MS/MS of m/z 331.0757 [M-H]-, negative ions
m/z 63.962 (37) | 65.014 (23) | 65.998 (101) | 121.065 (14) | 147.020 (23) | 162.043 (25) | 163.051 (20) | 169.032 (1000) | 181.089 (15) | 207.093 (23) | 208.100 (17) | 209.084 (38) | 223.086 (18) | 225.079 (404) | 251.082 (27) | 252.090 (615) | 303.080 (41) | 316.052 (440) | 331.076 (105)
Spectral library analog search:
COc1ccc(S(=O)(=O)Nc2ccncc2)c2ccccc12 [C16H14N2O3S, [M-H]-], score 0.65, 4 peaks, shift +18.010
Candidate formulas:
C16H16N2O4S (-0.3 ppm), C19H13ClN4 (+0.3 ppm), C16H13F5O2 (-1.8 ppm); 45 CHNOPSFCl formulas within 5 ppm
Provide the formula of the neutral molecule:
C16H16N2O4S
Which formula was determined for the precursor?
C16H15N2O4S-
Fragment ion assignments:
316.052 C15H12N2O4S-, 303.080 C15H15N2O3S-, 169.032 C8H9O2S-
Elucidated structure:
CCc1ccc(S(=O)(=O)Nc2ccc3c(c2)oc(=O)n3C)cc1
Q: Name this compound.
4-ETHYL-N-(3-METHYL-2-OXO-2,3-DIHYDRO-1,3-BENZOXAZOL-6-YL)BENZENE-1-SULFONAMIDE
Instrument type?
Orbitrap ID-X
Energy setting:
NCE 45%
